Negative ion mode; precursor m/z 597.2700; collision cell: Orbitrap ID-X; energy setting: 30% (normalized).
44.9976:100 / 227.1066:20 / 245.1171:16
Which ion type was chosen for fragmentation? [M+HCOO]-. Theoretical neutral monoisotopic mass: 552.2723. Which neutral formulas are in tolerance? C27H47Cl2FN2O2S (-0.2 ppm), C32H40O8 (-0.9 ppm), C31H35F3N4O2 (+1.1 ppm); 172 CHNOPSFCl formulas within 5 ppm. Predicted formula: C32H40O8. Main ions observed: 245.1171 C15H17O3-, 44.9976 CHO2-. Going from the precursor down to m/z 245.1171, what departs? C18H24O7. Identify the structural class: Lipids and lipid-like molecules > Prenol lipids. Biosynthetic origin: Terpenoids / Sesquiterpenoids / Cycloeudesmane sesquiterpenoids. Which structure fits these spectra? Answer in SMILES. C1=CC2(C)C3C4OC(=O)C(=C)C4CCC(C)(O)C13CC21C(=O)OC2C3C(C)=CCC3C(C)(O)CC(OC(C)=O)C21. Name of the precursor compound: Handelin.
